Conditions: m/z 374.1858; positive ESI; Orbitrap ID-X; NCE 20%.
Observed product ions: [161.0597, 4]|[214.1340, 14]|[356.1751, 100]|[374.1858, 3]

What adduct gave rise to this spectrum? [M+H]+. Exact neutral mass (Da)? 373.1790. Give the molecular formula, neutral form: C23H23N3O2. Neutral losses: H2O (water) to 356.1751. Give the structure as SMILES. N(C(=O)CCC(=O)c1ccccc1)c1ccccc1-c1cn2c(n1)CCCC2.
